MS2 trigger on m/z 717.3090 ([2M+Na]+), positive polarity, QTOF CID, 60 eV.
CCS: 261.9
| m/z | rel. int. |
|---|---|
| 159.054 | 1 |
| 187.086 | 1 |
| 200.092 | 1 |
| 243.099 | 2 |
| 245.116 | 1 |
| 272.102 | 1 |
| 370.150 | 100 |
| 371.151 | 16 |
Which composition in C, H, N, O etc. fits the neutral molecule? C16H21N5O4
Formula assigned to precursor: C32H42N10NaO8+
2D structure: Cc1c(C(=O)NC2COCC2Oc2cnn(C)c2)nn2c1OCCC2
